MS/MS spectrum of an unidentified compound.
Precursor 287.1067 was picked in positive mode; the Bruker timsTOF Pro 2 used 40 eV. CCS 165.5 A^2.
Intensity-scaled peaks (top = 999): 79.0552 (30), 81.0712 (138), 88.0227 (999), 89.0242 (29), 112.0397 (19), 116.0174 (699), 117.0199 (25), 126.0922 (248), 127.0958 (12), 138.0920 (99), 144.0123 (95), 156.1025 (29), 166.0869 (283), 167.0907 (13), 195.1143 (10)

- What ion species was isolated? [M+H]+
- What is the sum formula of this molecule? C12H18N2O4S
- Tentative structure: C1SCC(=O)N1CC(=O)NC1CCC(C(=O)O)CC1
